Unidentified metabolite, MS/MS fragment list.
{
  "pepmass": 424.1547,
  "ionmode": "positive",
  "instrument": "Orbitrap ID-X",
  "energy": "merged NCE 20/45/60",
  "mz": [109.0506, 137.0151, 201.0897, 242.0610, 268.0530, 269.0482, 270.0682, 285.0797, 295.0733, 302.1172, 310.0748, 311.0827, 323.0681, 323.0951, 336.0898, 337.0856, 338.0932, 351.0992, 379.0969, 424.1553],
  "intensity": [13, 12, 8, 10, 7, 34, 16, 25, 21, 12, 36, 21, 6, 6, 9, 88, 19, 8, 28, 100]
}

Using [M+H]+, the arithmetic 424.1547 - 1.0073 gives 423.1474 Da for M.
Taking C22H22ClN5O2 from the 90 candidates at 5 ppm (+2.9 ppm error, RDBE 14).
Product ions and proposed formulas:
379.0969 C20H16ClN4O2+, loss of dimethylamine or ethylamine (C2H7N)
337.0856 C18H14ClN4O+, loss of C4H9NO
336.0898 C19H15ClN3O+, loss of C3H8N2O
310.0748 C17H13ClN3O+, loss of C5H10N2O
285.0797 C16H14ClN2O+, loss of C6H9N3O
270.0682 C16H13ClNO+, loss of C6H10N4O
268.0530 C16H11ClNO+, loss of C6H12N4O
Molecule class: Benzodiazepines / 1,4-benzodiazepines
Note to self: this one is CCNC(=O)CC1N=C(c2ccc(Cl)cc2)c2cc(OC)ccc2-n2c(C)nnc21, C22H22ClN5O2.
